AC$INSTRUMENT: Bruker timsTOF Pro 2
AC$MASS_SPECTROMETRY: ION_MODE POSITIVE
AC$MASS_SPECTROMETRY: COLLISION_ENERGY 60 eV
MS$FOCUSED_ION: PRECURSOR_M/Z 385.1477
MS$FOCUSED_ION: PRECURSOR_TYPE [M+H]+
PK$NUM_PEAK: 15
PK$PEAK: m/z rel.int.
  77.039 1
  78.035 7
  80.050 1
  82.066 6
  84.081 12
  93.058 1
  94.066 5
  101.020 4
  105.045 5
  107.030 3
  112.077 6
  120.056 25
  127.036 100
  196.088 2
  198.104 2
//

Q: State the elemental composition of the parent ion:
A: C20H19F2N4O2+
Q: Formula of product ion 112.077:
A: C6H10NO+
Q: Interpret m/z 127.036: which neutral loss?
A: C13H14N4O2
Q: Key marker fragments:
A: 84.081 = tetrahydropyridinium (piperidine type)
Q: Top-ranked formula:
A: C20H18F2N4O2
Q: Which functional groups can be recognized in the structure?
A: amide; benzene ring; pyridine; piperidine; aryl fluoride
Q: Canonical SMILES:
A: O=C(Cc1cc(F)ccc1F)N1CCC(c2nc(-c3ccccn3)no2)CC1
Q: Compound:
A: 2-(2,5-difluorophenyl)-1-{4-[3-(pyridin-2-yl)-1,2,4-oxadiazol-5-yl]piperidin-1-yl}ethan-1-one
